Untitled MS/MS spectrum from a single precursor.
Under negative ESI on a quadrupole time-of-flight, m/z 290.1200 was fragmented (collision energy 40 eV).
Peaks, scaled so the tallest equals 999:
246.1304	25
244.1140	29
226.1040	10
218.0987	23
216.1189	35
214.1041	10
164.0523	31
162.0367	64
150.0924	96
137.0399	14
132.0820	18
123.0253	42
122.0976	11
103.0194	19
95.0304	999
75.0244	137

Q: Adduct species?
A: [M-H]-
Q: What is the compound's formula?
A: C16H18FNO3
Q: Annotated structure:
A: O=C(O)C1CC2CCCCC2N1C(=O)c1cccc(F)c1
